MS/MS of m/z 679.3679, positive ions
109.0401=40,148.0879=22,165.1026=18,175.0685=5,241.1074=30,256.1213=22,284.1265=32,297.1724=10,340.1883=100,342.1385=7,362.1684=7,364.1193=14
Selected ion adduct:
[2M+H]+
Identify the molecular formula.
C17H21N7O
Which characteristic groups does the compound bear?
amide; benzene ring; pyrazole
SMILES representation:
Cc1nn(C(C)(C)C)cc1C(=O)Nc1cccc(-n2nnnc2C)c1
Which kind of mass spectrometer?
Bruker timsTOF Pro 2
Collision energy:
20/40/60 eV combined
CCS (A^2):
259.9
